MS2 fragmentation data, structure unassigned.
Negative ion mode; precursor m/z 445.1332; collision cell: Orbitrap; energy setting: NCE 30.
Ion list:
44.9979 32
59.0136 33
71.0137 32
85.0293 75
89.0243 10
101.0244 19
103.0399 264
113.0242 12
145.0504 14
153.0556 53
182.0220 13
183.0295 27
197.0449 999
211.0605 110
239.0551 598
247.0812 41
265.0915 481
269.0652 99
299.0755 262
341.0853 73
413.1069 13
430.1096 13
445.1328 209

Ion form [M-H]-; neutral M computed as 445.1332 + 1.0073 = 446.1405.
Formula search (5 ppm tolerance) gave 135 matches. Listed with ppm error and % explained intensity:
C16H26N6O5S2 -0.3 ppm, 100%
C16H18N10O6 -1.3 ppm, 100%
C19H26O12 -4.4 ppm, 100%
Fragment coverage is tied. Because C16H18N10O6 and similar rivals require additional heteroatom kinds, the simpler C19H26O12 is chosen (-4.4 ppm; RDBE 7).
Interpreting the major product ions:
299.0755 C13H15O8-, loss of C6H10O4
265.0915 C10H17O8-, loss of C9H8O4
239.0551 C11H11O6-, loss of C8H14O6
197.0449 C9H9O5-, loss of C10H16O7
103.0399 C4H7O3-, loss of C15H18O9
Substructures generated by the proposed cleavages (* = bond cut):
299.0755 *OC(COC(=O)c1cc(OC)c(O)c(OC)c1)C(O)C(*)O
265.0915 *OCC1OC(OC(C)(C)C(=O)O)C(O)C(O)C1O
239.0551 *OC(*)COC(=O)c1cc(OC)c(O)c(OC)c1
197.0449 *OC(=O)c1cc(OC)c(O)c(OC)c1
Compound: COc1cc(C(=O)OCC2OC(OC(C)(C)C(=O)O)C(O)C(O)C2O)cc(OC)c1O; Formula: C19H26O12
